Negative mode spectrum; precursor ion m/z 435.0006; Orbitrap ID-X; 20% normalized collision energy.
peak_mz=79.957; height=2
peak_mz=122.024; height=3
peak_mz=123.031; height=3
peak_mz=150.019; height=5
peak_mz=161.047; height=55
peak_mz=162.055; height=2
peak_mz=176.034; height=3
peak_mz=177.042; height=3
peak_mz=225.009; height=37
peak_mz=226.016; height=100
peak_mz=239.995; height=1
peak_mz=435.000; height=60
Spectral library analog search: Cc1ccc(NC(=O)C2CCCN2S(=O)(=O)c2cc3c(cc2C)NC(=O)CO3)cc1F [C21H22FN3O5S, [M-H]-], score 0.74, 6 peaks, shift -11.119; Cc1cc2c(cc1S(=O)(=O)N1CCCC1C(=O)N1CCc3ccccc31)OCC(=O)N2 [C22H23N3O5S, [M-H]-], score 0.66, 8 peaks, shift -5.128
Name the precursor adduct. [M-H]-
Molecule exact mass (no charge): 436.0092
Which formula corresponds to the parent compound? C18H17BrN2O4S
Loss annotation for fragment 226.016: C9H8BrN
State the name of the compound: 6-[(6-bromo-3,4-dihydroquinolin-1(2H)-yl)sulfonyl]-7-methyl-2H-1,4-benzoxazin-3(4H)-one
Elucidated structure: Cc1cc2c(cc1S(=O)(=O)N1CCCc3cc(Br)ccc31)NC(=O)CO2
